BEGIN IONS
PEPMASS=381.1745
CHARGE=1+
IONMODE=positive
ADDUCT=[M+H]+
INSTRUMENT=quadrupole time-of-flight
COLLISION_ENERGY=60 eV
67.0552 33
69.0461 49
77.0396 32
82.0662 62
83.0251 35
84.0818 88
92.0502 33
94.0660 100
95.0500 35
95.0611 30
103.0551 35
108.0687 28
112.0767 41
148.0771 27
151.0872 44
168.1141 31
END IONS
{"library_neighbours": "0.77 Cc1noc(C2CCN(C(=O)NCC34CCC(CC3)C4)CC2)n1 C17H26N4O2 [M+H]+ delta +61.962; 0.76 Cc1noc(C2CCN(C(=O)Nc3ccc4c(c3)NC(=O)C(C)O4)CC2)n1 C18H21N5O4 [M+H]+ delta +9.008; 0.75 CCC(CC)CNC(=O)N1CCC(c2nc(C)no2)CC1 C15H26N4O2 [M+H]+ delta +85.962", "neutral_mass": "380.1660", "formula": "C18H22F2N4O3", "precursor_ion": "C18H23F2N4O3+", "diagnostic_ions": "84.0818 = tetrahydropyridinium (piperidine type)", "rdbe": "9", "smiles": "c1ccc(CCNC(=O)N2CCC(c3nc(C)no3)CC2)c(OC(F)F)c1"}
